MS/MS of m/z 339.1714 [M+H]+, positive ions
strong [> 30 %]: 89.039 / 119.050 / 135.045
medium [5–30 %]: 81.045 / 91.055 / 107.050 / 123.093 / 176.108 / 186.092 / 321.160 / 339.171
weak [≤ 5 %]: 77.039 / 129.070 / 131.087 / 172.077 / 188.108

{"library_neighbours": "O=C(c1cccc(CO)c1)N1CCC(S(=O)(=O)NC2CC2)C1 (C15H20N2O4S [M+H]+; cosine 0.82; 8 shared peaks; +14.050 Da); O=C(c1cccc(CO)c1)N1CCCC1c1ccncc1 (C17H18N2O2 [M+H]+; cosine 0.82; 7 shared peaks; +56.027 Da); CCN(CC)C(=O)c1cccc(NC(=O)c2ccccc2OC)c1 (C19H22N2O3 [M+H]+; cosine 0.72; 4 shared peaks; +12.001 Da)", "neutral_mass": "338.1630", "candidate_formulas": "C15H25F3N2OS (+0.5 ppm), C20H22N2O3 (+3.2 ppm), C18H24F2N2S (+3.8 ppm); 44 CHNOPSFCl formulas within 10 ppm", "formula": "C20H22N2O3", "diagnostic_ions": "91.055 = benzyl/tropylium, 77.039 = phenyl", "name": "3-(hydroxymethyl)-N-{[(2R,3S)-1-methyl-5-oxo-2-phenylpyrrolidin-3-yl]methyl}benzamide", "smiles": "CN1C(=O)CC(CNC(=O)c2cccc(CO)c2)C1c1ccccc1", "instrument": "Bruker timsTOF Pro 2", "collision_energy": "stepped 20/40/60 eV", "ccs": "182.5"}
